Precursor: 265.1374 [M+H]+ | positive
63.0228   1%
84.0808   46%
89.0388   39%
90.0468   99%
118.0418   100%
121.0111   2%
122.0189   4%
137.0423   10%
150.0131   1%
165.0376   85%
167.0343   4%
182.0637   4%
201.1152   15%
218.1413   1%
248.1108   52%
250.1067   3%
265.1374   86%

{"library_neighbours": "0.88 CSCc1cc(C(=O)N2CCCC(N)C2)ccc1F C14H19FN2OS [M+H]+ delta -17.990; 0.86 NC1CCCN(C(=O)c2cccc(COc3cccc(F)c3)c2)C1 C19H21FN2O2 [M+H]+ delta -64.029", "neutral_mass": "264.1296", "candidate_formulas": "C14H20N2OS (+1.9 ppm), C13H22ClFO2 (+3.4 ppm), C9H15F3N6 (-3.4 ppm), C19H17F (-4.9 ppm), C11H18F2N2O3 (+6.0 ppm); 16 CHNOPSFCl formulas within 10 ppm", "formula": "C14H20N2OS", "smiles": "CSCc1ccc(C(=O)N2CCCC2CN)cc1", "instrument": "Bruker timsTOF Pro 2", "collision_energy": "20/40/60 eV combined", "ccs": "169.9"}
